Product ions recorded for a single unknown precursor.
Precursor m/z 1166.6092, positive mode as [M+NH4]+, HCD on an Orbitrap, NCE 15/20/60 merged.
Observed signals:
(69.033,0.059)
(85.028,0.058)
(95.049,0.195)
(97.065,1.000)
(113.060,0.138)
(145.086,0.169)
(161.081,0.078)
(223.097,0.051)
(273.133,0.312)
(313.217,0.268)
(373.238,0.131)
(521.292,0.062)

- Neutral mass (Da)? 1148.5767
- MolecularFormula: C59H88O22
- Count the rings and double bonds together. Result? 16
- Write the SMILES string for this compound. C12(C)CCC(OC3CC(OC)C(OC4CC(OC)C(OC5OC(C)C(OC6OC(CO)C(O)C(O)C6O)C(OC)C5O)C(C)O4)C(C)O3)CC1=CCC1C2C(OC(C)=O)C(OC(=O)C=Cc2ccccc2)C2(C)C(C(C)O)CCC12O
